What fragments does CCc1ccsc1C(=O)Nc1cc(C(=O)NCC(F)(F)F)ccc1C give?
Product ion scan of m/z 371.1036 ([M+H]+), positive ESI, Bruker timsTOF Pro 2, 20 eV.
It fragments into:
**STRONG (30-100%)** 272.075 [C15H14NO2S+] 371.104 [C17H18F3N2O2S+]
**MEDIUM (5-30%)** 139.021 [C7H7OS+] 259.069 [C11H10F3N2O2+] 113.042 [C6H9S+] 246.095 274.072
CCS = 189.9
